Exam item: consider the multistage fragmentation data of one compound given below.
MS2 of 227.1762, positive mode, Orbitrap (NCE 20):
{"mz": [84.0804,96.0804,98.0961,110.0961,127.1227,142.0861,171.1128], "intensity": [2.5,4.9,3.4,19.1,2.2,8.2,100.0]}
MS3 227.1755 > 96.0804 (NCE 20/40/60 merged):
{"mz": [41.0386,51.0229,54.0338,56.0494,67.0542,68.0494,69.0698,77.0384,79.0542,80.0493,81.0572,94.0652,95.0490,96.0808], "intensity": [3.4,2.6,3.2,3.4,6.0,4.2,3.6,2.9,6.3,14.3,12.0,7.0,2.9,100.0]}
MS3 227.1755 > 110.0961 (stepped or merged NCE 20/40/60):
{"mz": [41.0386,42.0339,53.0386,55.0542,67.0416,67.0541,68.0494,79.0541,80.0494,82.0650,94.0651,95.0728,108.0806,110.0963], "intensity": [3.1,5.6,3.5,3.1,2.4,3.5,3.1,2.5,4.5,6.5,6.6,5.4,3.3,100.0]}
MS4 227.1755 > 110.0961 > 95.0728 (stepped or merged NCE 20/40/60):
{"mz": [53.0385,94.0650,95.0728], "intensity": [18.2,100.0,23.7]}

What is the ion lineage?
C12H23N2O2+ -(C6H13NO2)-> C6H10N+
C12H23N2O2+ -(C5H11NO2)-> C7H12N+ -(CH3)-> C6H9N+
Adduct	[M+H]+
Formula	C12H22N2O2
Smiles	CC(C)(C)OC(=O)N1CCCC2(CNC2)C1
